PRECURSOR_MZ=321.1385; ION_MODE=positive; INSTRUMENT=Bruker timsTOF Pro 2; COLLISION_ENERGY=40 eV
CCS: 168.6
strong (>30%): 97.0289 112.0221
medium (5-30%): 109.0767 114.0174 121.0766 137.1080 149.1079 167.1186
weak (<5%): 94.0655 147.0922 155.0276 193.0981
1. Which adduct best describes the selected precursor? [M+H]+
2. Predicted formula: C15H20N4O2S
3. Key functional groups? amide; pyrazole; thiazole
4. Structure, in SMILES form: CCn1cc(C2OCCC2C(=O)NC(C)c2nccs2)cn1
